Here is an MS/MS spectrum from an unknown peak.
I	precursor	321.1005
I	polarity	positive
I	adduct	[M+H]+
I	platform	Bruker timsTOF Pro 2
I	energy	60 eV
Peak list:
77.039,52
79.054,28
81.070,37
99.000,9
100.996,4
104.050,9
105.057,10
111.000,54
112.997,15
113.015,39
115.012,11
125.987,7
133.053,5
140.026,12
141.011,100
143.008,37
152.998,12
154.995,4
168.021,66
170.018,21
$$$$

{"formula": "C16H17ClN2O3", "smiles": "O=C(CN1C(=O)COc2ccc(Cl)cc21)NC1CC2CC2C1"}
